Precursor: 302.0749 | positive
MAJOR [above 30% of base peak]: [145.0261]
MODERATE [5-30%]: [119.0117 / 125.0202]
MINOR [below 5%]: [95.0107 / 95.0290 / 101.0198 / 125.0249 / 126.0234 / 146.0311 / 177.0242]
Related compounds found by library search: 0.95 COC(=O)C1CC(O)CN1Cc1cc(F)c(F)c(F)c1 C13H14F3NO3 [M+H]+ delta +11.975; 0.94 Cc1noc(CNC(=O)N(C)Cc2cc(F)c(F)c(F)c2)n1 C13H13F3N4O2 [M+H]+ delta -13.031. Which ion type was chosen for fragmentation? [M+H]+. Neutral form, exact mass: 301.0674. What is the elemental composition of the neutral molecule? C12H10F3N3O3. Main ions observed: 145.0261 C7H4F3+; 125.0202 C7H3F2+. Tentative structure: Fc1cc(F)c(CC(=O)NC(C)c2noc(O)n2)cc1F. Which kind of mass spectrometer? Bruker timsTOF Pro 2. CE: 60 eV. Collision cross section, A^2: 233.0.
